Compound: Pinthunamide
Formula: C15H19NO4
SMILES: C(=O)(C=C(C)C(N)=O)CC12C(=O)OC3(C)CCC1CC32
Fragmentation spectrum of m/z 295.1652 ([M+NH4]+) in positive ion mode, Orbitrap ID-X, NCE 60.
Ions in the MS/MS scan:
M/Z, rel_int (%)
43.0178, 19
44.0130, 25
67.0176, 36
79.0540, 36
81.0696, 33
84.0442, 67
91.0540, 32
93.0697, 42
95.0490, 19
105.0697, 100
107.0490, 28
112.0392, 65
117.0697, 20
123.0439, 31
129.0697, 18
135.0440, 75
145.1011, 24
154.0777, 32
169.1012, 35
197.0962, 24
